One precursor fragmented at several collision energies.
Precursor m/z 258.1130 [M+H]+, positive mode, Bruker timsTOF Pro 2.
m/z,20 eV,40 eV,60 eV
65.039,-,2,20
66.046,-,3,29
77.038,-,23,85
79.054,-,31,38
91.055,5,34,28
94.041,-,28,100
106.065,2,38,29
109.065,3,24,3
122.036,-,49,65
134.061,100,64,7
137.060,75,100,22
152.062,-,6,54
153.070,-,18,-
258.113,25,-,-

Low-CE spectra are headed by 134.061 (C8H8NO+); high-CE spectra are headed by 94.041 (C6H6O+).
FRAGMENTS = 153.070 C12H9+; 152.062 C12H8+; 137.060 C8H9O2+; 134.061 C8H8NO+; 122.036 C7H6O2+; 109.065 C7H9O+; 106.065 C7H8N+; 94.041 C6H6O+
FORMULA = C15H15NO3
SMILES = COc1ccccc1OCc1cccc(C(N)=O)c1
